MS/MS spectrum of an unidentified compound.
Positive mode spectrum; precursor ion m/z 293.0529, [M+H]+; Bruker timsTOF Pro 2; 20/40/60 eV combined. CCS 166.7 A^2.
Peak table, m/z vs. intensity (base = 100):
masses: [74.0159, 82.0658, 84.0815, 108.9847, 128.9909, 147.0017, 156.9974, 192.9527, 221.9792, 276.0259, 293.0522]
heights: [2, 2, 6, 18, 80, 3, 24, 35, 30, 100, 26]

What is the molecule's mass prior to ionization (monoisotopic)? 292.0449. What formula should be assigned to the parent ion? C11H15ClFN2O2S+. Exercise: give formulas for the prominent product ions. 276.0259 C11H12ClFNO2S+, 221.9792 C7H6ClFNO2S+, 192.9527 C6H3ClFO2S+, 128.9909 C6H3ClF+, 84.0815 C5H10N+. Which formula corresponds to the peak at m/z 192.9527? C6H3ClFO2S+. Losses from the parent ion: H3N (ammonia) to 276.0259. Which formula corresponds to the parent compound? C11H14ClFN2O2S. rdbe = 5. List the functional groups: primary amine, sulfonamide, benzene ring, pyrrolidine, aryl fluoride, aryl chloride. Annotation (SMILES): NCC1CCCN1S(=O)(=O)c1ccc(F)c(Cl)c1. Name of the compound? 1-[1-(3-chloro-4-fluorobenzenesulfonyl)pyrrolidin-2-yl]methanamine.
